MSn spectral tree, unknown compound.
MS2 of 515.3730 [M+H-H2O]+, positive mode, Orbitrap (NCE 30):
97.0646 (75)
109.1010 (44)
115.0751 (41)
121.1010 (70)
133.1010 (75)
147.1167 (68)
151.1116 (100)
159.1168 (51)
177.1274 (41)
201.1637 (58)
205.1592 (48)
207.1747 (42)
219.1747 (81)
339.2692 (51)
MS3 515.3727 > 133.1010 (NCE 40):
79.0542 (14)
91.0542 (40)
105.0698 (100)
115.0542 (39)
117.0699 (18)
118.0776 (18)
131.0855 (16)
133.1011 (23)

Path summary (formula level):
C32H51O5+ -(C22H38O5)-> C10H13+
1. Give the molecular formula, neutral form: C32H52O6
2. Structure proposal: CC(=O)OC(C(O)CC(C)C1=C2CC(O)C3C4(C)CCC(=O)C(C)(C)C4CCC3(C)C2(C)CC1)C(C)(C)O
3. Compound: alisol A 24-acetate
4. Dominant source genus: Alisma
